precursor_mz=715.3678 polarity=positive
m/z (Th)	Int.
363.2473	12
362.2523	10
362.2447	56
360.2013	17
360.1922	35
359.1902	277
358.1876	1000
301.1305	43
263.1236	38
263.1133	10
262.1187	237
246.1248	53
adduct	[2M+H]+
neutral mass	357.1801
formula	C18H23N5O3
precursor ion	C36H47N10O6+
fragments	358.1876 C18H24N5O3+, 262.1187 C13H16N3O3+, 246.1248 C13H16N3O2+
smiles	Cc1ocnc1CNC(=O)C1CC(=O)N(C2CC2)C1c1cnn(C)c1C
instrument	Bruker timsTOF Pro 2
collision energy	20 eV
ccs	274.0
